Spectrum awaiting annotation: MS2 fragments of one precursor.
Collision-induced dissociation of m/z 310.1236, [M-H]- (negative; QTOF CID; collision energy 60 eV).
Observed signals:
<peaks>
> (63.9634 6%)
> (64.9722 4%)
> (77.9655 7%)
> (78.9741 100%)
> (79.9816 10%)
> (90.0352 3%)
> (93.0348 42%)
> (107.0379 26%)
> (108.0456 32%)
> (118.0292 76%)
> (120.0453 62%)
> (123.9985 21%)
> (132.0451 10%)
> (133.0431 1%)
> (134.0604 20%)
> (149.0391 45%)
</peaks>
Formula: C14H21N3O3S
Groups: phenol, aniline nitrogen, sulfonamide, benzene ring, piperazine, pyrrolidine
Smiles: O=S(=O)(N1CCCC1)N1CCN(c2ccccc2O)CC1
